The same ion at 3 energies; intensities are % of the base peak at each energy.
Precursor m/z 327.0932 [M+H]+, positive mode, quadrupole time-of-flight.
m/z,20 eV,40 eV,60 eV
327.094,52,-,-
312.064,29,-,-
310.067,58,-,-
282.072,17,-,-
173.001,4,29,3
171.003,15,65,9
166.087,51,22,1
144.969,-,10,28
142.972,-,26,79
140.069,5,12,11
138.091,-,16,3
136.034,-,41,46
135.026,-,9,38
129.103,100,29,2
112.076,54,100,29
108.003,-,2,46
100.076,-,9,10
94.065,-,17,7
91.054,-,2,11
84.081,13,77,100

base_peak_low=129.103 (C6H13N2O+); base_peak_high=84.081 (C5H10N+)
- Annotated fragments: 310.067 C15H17ClNO2S+; 282.072 C14H17ClNOS+; 171.003 C8H8ClS+; 166.087 C9H12NO2+; 142.972 C6H4ClS+; 140.069 C7H10NO2+; 138.091 C8H12NO+; 136.034 C8H8S+
- Based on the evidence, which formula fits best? C15H19ClN2O2S
- Structure, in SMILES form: Clc1cccc(SC(C)C(=O)N2CCCC(C(N)=O)C2)c1
